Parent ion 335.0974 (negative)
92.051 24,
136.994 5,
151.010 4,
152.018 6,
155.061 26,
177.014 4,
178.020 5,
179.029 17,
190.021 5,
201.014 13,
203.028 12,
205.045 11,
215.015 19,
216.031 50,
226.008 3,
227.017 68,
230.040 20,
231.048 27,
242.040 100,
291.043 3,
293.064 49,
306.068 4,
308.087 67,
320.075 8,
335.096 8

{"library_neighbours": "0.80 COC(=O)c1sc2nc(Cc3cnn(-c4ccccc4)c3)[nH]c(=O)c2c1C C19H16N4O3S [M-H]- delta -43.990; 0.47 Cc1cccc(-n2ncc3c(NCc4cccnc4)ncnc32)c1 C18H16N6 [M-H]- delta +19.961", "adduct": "[M-H]-", "formula": "C18H16N4OS", "fragments": "242.040 C12H8N3OS-, 227.017 C11H5N3OS-, 155.061 C10H7N2-", "smiles": "CCc1cc2c(=O)[nH]c(Cc3cnn(-c4ccccc4)c3)nc2s1", "instrument": "Bruker timsTOF Pro 2", "collision_energy": "40 eV", "ccs": "188.3"}
